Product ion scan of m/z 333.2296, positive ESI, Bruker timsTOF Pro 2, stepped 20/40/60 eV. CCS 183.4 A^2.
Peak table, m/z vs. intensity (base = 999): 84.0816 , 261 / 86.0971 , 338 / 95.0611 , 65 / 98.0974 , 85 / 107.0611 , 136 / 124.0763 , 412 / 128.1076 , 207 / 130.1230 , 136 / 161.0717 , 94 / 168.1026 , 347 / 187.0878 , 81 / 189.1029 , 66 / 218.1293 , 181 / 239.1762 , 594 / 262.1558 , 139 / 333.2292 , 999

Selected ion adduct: [M+H]+. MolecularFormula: C18H28N4O2. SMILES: c1(NC(=O)C2CCCN(CC(O)CN(C)C3CC3)C2)ccccn1.
